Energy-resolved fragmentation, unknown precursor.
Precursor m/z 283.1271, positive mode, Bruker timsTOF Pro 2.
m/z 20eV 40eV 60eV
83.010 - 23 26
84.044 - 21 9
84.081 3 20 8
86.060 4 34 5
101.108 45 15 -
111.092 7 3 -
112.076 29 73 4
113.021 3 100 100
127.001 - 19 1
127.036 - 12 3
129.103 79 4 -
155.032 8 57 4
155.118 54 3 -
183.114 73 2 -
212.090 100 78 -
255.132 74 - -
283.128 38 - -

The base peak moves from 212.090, C8H13F3NO2+, at the lowest energy to 113.021, C3H4F3O+, at the highest.
Give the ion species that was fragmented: [M+H]+. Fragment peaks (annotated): 255.132 C10H18F3N2O2+; 212.090 C8H13F3NO2+; 155.118 C8H15N2O+; 155.032 C5H6F3O2+; 129.103 C6H13N2O+; 127.036 C4H6F3O+; 113.021 C3H4F3O+; 112.076 C6H10NO+. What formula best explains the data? C11H17F3N2O3. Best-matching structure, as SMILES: CC1C(=O)NCCCN1C(=O)CCOCC(F)(F)F.
